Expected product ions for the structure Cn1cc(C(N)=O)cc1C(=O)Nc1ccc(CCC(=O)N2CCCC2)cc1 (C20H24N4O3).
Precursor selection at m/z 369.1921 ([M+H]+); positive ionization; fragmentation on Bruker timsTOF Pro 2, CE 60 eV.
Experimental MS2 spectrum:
{(136.040 : 1.00)|(151.051 : 0.43)|(108.045 : 0.21)|(205.098 : 0.21)|(70.065 : 0.07)|(107.037 : 0.06)|(239.082 : 0.05)|(183.093 : 0.04)}
CCS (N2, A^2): 184.5
